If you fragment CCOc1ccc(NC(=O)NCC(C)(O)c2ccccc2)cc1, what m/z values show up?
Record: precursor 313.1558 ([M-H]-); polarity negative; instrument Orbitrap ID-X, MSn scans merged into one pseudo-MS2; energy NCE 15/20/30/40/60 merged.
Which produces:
**W, below 5%** 313.155 [C18H21N2O3-]
**M, 5-30%** 107.037 [C6H5NO-]
**S, above 30% of base peak** 41.998 [CNO-], 176.071 [C10H10NO2-]
